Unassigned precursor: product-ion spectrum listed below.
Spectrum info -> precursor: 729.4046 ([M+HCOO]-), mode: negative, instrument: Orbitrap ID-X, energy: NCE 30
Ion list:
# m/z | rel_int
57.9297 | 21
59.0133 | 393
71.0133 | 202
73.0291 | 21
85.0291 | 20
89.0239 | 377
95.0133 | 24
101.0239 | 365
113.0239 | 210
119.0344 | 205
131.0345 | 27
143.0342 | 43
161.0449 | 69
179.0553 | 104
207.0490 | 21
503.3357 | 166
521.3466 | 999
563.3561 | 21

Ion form [M+HCOO]-; neutral M computed as 729.4046 - 44.9982 = 684.4064.
Got 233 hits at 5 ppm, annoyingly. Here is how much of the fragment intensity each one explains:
C38H54F2N4O5 +0.2 ppm, 99%
C33H60N6O5S2 -0.4 ppm, 99%
C40H60O7S +0.6 ppm, 99%
C28H52F4N10O5 +0.8 ppm, 99%
C36H60O12 -3.0 ppm, 99%
Parsimony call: C36H60O12 (-3.0 ppm, RDBE 7) beats C40H60O7S, which covers the fragments equally but needs more heteroatom kinds.
Fragments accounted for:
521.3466 C30H49O7-, loss of C7H12O7
113.0239 C5H5O3-, loss of C32H56O11; hexuronic-acid or hexose ring fragment
101.0239 C4H5O3-, loss of C33H56O11
89.0239 C3H5O3-, loss of C34H56O11
59.0133 C2H3O2-, loss of C35H58O12; acetate or sugar cross-ring ion
Product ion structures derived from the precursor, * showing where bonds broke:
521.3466 *OC(=O)C1(C)C(O)CC(O)C23CC24CCC2(C)C(C(C)CC(O)C(O)C(C)(C)O)CCC2(C)C4CCC13
Any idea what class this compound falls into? Prenol lipids / Terpene glycosides
All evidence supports C36H60O12 with the connectivity CC(CC(O)C(O)C(C)(C)O)C1CCC2(C)C3CCC4C(C)(C(=O)OC5OC(CO)C(O)C(O)C5O)C(O)CC(O)C45CC35CCC12C.
